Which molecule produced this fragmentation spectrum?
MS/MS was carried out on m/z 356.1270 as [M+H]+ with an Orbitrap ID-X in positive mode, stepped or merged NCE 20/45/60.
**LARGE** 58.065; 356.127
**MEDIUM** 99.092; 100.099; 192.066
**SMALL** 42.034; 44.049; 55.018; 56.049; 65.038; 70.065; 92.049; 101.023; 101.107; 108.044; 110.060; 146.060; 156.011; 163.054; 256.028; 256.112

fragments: 192.066 C10H10NO3+, 163.054 C5H11N2O2S+, 100.099 C5H12N2+, 99.092 C5H11N2+, 70.065 C4H8N+, 58.065 C3H8N+, 56.049 C3H6N+
formula: C15H21N3O5S
rdbe: 7
smiles: CN1CCN(S(=O)(=O)c2ccc(NC(=O)CCC(=O)O)cc2)CC1
name: 4-{4-[(4-methyl-1-piperazinyl)sulfonyl]anilino}-4-oxobutanoic acid
